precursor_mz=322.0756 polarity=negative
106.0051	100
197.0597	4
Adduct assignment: [M-H]-. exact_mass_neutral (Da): 323.0825. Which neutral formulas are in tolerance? C18H14ClN3O (+1.0 ppm), C10H15ClF5N3O (+1.5 ppm), C9H15F5N3O2P (+2.1 ppm); 64 CHNOPSFCl formulas within 10 ppm. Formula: C18H14ClN3O. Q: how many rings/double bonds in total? 13. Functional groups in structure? nitrile; benzene ring; aryl chloride. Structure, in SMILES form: N#Cc1nc(Cc2ccccc2)oc1NCc1ccccc1Cl. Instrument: Bruker timsTOF Pro 2. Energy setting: 40 eV. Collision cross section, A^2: 182.2.
